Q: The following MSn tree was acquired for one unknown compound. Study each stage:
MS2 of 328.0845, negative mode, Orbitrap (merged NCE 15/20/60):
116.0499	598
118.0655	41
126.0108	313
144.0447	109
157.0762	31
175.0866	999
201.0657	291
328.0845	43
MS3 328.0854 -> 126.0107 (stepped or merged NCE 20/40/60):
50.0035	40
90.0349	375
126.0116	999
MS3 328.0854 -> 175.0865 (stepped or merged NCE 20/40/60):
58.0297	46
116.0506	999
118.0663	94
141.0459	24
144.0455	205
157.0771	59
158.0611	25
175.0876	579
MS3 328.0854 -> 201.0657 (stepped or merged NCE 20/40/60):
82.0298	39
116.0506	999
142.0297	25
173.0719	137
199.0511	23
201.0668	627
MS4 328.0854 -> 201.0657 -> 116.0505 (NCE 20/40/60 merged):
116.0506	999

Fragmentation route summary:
C17H15ClN3O2- -(C11H10N2O2)-> C6H5ClN-
C17H15ClN3O2- -(C7H4ClNO)-> C10H11N2O-
C17H15ClN3O2- -(C6H6ClN)-> C11H9N2O2- -(C3H3NO2)-> C8H6N-
1. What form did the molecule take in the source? [M-H]-
2. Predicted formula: C17H16ClN3O2
3. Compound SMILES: CNC(=O)C1Cc2ccccc2N1C(=O)Nc1ccccc1Cl
